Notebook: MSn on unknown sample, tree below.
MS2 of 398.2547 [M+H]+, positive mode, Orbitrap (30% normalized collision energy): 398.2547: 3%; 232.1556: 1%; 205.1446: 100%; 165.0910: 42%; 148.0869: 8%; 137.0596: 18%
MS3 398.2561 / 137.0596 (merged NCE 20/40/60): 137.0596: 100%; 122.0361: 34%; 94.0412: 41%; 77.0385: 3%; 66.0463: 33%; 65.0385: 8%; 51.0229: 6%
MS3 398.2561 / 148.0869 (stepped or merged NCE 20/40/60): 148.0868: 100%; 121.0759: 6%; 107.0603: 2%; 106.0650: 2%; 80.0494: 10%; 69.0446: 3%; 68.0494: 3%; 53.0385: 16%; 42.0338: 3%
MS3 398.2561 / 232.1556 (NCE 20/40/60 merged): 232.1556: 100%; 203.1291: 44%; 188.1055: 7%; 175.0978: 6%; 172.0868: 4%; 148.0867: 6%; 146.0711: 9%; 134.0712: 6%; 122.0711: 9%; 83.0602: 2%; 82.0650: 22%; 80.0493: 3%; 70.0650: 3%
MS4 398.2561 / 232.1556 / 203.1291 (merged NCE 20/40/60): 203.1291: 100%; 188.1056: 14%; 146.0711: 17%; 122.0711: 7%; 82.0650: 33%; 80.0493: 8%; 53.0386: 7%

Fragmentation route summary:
C22H32N5O2+, minus C14H23N5 gives C8H9O2+
C22H32N5O2+, minus C14H22N2O2 gives C8H10N3+
C22H32N5O2+, minus C10H14O2 gives C12H18N5+, minus CH3N gives C11H15N4+
Q: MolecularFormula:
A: C22H31N5O2
Q: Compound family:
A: Diazinanes / Piperazines
Q: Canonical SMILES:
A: c12cnc(N3CCN(C)CC3)nc1CCN(Cc1ccc(OCC)c(OC)c1)C2
Q: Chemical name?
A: 1-{6-[(4-ETHOXY-3-METHOXYPHENYL)METHYL]-5H,6H,7H,8H-PYRIDO[4,3-D]PYRIMIDIN-2-YL}-4-METHYLPIPERAZINE
